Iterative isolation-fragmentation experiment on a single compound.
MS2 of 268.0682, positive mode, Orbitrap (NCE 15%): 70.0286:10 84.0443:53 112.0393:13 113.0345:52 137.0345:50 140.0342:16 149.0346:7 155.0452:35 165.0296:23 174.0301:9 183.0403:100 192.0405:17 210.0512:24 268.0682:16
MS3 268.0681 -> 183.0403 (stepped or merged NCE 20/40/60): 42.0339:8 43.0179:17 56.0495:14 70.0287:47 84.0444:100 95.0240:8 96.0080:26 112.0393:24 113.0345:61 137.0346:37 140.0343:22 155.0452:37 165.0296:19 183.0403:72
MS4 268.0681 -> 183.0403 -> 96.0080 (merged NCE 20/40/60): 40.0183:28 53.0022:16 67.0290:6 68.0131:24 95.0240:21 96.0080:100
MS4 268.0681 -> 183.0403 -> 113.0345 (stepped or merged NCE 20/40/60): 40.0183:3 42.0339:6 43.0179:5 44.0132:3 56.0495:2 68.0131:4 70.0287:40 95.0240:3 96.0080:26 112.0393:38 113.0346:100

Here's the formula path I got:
C9H10N5O5+ -(C2H3N3O)-> C7H7N2O4+ -(C3H5NO2)-> C4H2NO2+
C9H10N5O5+ -(C2H3N3O)-> C7H7N2O4+ -(C3H2O2)-> C4H5N2O2+
Precursor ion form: [M+H]+
What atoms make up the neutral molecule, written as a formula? C9H9N5O5
Give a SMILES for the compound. [N-]=[N+]=NC1(CO)OC2C(Oc3nc(=O)ccn32)C1O
